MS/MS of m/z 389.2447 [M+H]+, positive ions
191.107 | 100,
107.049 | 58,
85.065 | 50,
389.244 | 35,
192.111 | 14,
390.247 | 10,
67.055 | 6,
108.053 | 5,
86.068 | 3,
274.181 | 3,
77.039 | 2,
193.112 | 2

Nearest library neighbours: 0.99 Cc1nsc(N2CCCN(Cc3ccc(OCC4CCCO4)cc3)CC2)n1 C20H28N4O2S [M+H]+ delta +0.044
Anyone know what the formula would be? C22H32N2O4
Fragment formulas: 191.107 C12H15O2+, 107.049 C7H7O+, 85.065 C5H9O+, 67.055 C5H7+
The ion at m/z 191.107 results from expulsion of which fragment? C10H18N2O2
SMILES: O=C(C1CCCCN1Cc1ccc(OCC2CCCO2)cc1)N1CCOCC1
MS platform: Bruker timsTOF Pro 2
Energy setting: 20/40/60 eV combined
Collision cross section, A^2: 200.5
